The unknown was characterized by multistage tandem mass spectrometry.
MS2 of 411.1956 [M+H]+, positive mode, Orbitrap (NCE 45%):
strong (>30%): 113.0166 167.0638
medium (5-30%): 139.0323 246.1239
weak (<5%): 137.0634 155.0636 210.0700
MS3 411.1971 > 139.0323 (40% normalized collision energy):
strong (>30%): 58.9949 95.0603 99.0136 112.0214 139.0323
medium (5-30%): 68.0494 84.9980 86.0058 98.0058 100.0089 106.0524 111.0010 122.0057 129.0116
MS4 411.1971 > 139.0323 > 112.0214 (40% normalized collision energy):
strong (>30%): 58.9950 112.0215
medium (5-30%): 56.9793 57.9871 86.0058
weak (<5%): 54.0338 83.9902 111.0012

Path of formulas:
C21H27N6OS+ -(C15H20N4O)-> C6H7N2S+ -(CHN)-> C5H6NS+
Formula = C21H26N6OS
Smiles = Cc1nc(C(=O)NC2CCN(c3nccs3)CC2)nn1-c1ccccc1C(C)C
